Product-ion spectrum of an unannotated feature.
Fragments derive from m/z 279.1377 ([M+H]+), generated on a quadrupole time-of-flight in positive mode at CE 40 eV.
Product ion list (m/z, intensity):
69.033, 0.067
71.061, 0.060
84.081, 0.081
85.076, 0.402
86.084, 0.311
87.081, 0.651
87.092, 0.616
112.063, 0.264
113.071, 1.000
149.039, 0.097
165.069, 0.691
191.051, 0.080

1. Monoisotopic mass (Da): 278.1300
2. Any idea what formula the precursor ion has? C11H23N2O4S+
3. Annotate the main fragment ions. 165.069 C5H13N2O2S+, 113.071 C5H9N2O+, 87.081 C5H11O+
4. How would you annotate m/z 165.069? C5H13N2O2S+
5. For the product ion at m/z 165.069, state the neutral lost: C6H10O2
6. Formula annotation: C11H22N2O4S
7. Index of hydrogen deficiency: 2
8. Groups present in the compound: amide; sulfonamide; piperazine
9. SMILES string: CCOC(CC)C(=O)N1CCN(S(C)(=O)=O)CC1
